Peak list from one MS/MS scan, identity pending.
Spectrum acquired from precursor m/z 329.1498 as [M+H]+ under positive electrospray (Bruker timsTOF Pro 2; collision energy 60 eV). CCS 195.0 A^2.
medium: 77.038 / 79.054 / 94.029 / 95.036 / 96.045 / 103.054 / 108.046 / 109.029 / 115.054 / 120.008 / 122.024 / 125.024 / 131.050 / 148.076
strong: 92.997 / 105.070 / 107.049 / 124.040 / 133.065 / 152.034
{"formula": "C18H20N2O4", "smiles": "CCOc1ccc(C2CC2NC(=O)c2c[nH]c(=O)cc2OC)cc1", "name": "N-[(1R,2S)-2-(4-ethoxyphenyl)cyclopropyl]-4-methoxy-6-oxo-1,6-dihydropyridine-3-carboxamide"}
